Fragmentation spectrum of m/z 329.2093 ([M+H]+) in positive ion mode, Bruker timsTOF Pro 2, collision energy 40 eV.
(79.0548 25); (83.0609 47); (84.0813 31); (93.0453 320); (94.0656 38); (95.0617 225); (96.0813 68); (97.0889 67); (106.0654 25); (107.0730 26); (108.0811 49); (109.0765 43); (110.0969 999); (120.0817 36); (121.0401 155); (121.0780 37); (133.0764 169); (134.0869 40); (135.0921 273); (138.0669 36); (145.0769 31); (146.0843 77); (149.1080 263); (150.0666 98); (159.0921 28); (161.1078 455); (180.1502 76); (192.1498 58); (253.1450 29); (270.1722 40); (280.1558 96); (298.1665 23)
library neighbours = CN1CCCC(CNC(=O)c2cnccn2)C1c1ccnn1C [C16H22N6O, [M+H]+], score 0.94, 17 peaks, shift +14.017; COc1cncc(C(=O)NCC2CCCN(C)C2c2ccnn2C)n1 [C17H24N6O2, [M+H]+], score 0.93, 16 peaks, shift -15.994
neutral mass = 328.2012
candidate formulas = C17H24N6O (+2.6 ppm), C16H29ClN4O (-2.9 ppm), C9H28N8O3S (+4.6 ppm), C12H24F4N6 (+6.6 ppm), C16H28N2O5 (+6.7 ppm); 25 CHNOPSFCl formulas within 10 ppm
formula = C17H24N6O
fragments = 161.1078 C10H13N2+, 110.0969 C7H12N+, 93.0453 C5H5N2+
name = 4-methyl-N-{[(2R,3S)-1-methyl-2-(1-methyl-1H-pyrazol-5-yl)piperidin-3-yl]methyl}pyrimidine-2-carboxamide
smiles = Cc1ccnc(C(=O)NCC2CCCN(C)C2c2ccnn2C)n1
